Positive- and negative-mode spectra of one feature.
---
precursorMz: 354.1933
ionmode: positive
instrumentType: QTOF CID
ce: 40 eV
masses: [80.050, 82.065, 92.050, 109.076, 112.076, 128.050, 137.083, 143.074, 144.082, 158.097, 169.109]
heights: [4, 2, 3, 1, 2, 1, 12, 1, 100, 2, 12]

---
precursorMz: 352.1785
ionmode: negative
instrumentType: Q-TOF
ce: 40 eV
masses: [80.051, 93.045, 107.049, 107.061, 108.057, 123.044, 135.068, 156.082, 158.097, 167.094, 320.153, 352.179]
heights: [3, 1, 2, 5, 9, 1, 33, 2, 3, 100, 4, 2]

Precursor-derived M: 353.1860 from 354.1933 as [M+H]+, 353.1858 from 352.1785 as [M-H]-.
Question: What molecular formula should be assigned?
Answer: C19H23N5O2
Question: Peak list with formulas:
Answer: from the [M-H]- precursor, 320.153 C18H18N5O-; 167.094 C7H11N4O-; 135.068 C6H7N4-; 108.057 C5H6N3-; 107.061 C6H7N2-
Question: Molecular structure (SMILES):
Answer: COC1CN(C(=O)CCc2cn(C)c3ccccc23)CC1c1c[nH]nn1
